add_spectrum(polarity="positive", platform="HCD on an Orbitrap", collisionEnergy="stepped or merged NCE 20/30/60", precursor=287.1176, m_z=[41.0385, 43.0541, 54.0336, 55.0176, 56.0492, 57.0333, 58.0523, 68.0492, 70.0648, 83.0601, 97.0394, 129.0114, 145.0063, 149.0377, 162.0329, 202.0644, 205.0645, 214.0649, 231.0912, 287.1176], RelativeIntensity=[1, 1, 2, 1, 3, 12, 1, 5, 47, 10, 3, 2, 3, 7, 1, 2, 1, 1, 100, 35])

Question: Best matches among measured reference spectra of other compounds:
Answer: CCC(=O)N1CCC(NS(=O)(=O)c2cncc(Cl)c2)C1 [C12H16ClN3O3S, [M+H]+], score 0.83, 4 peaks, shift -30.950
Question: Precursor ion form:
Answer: [M+H]+
Question: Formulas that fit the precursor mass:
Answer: C11H24ClO4P (+0.9 ppm), C11H18N4O3S (+1.3 ppm), C9H20F2N4S2 (+2.0 ppm), C14H14F4N2 (+3.5 ppm); 15 CHNOPSFCl formulas within 5 ppm
Question: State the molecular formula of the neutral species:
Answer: C11H18N4O3S
Question: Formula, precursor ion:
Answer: C11H19N4O3S+
Question: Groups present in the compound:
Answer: amide; sulfonamide; pyrrolidine; pyrazole
Question: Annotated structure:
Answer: CCC(=O)N1CCC(NS(=O)(=O)c2ccnn2C)C1
